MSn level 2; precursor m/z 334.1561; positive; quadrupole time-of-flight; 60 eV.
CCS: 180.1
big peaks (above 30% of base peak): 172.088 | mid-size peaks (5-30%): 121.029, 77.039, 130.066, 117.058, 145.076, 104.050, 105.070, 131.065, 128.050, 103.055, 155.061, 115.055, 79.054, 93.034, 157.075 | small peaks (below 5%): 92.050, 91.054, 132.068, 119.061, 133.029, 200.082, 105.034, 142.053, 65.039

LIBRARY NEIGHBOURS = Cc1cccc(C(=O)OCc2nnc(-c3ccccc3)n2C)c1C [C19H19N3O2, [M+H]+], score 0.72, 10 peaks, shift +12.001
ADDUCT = [M+H]+
FORMULA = C20H19N3O2
PRECURSOR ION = C20H20N3O2+
DIAGNOSTIC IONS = 77.039 = phenyl
GROUPS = amide, benzene ring, pyrazole
SMILES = c1cccc(C(=O)Nc2nn(-c3ccccc3)cc2C)c1OCC=C
